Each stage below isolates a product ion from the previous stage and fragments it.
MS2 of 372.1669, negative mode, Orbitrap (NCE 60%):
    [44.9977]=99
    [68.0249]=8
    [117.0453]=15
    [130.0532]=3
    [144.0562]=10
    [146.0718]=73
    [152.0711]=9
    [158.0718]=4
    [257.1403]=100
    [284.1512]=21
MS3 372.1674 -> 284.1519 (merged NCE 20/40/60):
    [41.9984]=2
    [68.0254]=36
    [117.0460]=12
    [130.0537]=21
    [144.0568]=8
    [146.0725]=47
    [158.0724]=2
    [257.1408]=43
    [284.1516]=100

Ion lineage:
C18H22N5O4- -(C3H4O3)-> C15H18N5O-
ADDUCT: [M+HCOO]-
FORMULA: C17H21N5O2
SMILES: n1cncn1-c1cccc(CNC(=O)C2CCCCN2C(C)=O)c1
